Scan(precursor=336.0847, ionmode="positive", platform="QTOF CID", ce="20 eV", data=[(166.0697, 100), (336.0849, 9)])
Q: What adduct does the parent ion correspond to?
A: [M+H]+
Q: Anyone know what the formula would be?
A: C15H17N3O2S2
Q: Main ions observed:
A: 166.0697 C9H12NS+
Q: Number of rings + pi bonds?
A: 9
Q: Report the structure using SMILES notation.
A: Cc1csc(C2(NC(=O)c3ccc(C(N)=O)s3)CCCC2)n1
